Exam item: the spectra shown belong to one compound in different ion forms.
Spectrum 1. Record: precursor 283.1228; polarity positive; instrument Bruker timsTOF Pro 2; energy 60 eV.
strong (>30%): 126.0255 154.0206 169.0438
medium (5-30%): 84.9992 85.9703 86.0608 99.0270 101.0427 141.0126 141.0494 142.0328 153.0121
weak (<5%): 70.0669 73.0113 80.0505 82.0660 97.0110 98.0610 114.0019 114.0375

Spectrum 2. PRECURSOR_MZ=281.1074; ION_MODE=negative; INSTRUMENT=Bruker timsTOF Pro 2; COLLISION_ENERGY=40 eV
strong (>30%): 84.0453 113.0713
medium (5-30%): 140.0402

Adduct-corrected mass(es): 282.1155 from 283.1228 as [M+H]+, 282.1147 from 281.1074 as [M-H]-.
Q: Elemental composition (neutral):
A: C12H18N4O2S
Q: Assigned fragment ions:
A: from the [M-H]- precursor, 140.0402 C6H8N2S-, 113.0713 C5H9N2O-, 84.0453 C4H6NO-
Q: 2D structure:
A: CCc1nc(NC(=O)N2CC(C)(C(N)=O)C2)sc1C
